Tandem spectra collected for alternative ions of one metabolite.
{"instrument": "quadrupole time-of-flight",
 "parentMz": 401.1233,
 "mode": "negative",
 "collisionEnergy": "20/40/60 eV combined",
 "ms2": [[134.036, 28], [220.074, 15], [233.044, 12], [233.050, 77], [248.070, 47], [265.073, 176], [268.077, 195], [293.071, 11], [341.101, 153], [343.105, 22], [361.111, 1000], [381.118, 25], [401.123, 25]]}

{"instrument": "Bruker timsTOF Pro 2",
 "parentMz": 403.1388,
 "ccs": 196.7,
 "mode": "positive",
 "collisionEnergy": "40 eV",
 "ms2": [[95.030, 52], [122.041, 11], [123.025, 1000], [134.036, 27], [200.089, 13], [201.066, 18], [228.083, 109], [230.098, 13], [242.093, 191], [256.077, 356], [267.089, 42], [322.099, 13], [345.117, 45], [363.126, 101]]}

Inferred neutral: 402.1306 from 401.1233 as [M-H]-, 402.1315 from 403.1388 as [M+H]+
Question: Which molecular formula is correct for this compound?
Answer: C20H17F3N4O2
Question: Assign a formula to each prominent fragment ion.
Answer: from the [M+H]+ precursor, 363.126 C20H16FN4O2+; 267.089 C14H11N4O2+; 256.077 C15H11FNO2+; 242.093 C13H12N3O2+; 123.025 C7H4FO+
Question: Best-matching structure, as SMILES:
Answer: c1(C)ccc(C(=O)Nc2c(C(F)F)n[nH]c2C)cc1NC(=O)c1ccccc1F
Question: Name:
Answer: N-[3-(difluoromethyl)-5-methyl-1H-pyrazol-4-yl]-3-(2-fluorobenzamido)-4-methylbenzamide
